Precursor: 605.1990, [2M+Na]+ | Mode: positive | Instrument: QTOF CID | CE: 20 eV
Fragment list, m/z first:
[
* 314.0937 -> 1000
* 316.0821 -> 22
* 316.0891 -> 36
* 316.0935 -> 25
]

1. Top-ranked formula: C14H17N3O2S
